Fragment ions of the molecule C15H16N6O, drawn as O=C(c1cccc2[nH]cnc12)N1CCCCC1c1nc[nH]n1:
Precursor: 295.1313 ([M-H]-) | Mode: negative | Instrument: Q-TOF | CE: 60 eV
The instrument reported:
81.0339 | 0.047 = C5H5O-; 115.0308 | 0.279 = C7H3N2-
116.0377 | 0.200 = C7H4N2-; 117.0462 | 1.000 = C7H5N2-
134.0711 | 0.026 = C7H8N3-; 142.0408 | 0.411 = C8H4N3-
151.0985 | 0.111 = C7H11N4-; 160.0518 | 0.065 = C8H6N3O-
